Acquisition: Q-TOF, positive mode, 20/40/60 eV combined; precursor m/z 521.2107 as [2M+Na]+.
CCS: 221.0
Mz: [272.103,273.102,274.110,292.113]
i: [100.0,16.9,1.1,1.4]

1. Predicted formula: C12H15N3O3
